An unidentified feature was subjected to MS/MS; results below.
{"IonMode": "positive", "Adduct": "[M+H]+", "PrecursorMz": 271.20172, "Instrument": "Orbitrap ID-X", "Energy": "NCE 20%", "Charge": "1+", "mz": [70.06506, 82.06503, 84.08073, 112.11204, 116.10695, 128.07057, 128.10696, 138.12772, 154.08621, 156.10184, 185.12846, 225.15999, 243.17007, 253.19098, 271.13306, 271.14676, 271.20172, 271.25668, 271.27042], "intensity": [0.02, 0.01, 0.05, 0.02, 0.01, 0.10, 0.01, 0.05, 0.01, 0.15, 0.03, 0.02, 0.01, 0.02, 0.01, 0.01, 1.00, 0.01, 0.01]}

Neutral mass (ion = [M+H]+): 271.20172 - 1.0073 = 270.1944 Da.
Only C14H26N2O3 is consistent with the accurate mass at 5 ppm (+0.4 ppm, RDBE 3).
Assigned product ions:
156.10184 C8H14NO2+, loss of C6H13NO
138.12772 C9H16N+, loss of C5H11NO3
128.07057 C6H10NO2+, loss of C8H17NO
84.08073 C5H10N+, loss of C9H17NO3; tetrahydropyridinium (piperidine type)
Bond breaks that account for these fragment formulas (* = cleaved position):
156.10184 *C1CCN(C(=O)OCC)CC1
84.08073 *C1CCN(*)CC1
Annotation: CCOC(=O)N1CCC(NCC2CCCC2O)CC1, C14H26N2O3
